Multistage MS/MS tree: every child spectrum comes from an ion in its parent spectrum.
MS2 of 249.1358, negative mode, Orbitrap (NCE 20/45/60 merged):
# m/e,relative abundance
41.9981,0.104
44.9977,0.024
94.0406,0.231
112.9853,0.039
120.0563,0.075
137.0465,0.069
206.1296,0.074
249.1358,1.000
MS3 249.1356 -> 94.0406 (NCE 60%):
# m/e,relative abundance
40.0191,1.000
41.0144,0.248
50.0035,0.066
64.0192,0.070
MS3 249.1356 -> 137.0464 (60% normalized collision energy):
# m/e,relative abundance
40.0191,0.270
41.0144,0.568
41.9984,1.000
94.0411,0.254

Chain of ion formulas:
C12H17N4O2- -(C8H13NO2)-> C4H4N3-
C12H17N4O2- -(C7H12O)-> C5H5N4O-
1. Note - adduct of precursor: [M-H]-
2. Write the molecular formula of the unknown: C12H18N4O2
3. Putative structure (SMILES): O=C(N)c1ccc(NC(C)C2CCOCC2)nn1
